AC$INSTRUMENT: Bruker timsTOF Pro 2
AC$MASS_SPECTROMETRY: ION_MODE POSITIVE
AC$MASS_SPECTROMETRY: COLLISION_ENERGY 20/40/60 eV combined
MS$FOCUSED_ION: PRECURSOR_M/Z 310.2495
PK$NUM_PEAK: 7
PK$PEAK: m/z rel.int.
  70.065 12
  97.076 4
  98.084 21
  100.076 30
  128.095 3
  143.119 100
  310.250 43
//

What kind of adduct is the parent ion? [M+H]+
Formula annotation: C17H31N3O2
Give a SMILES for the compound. CCCN(C(=O)CN1CCN(CCO)CC1)C1=CCCCC1
